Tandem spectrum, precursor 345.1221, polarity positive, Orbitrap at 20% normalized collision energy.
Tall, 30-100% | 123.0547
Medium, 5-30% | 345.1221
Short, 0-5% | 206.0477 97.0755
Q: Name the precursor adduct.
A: [M+H]+
Q: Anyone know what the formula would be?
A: C16H17ClN6O
Q: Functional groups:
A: amide; benzene ring; pyrazole; aryl chloride
Q: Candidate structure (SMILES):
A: Cc1nn(C)cc1C(=O)NCCc1nc(-c2ccc(Cl)cc2)n[nH]1
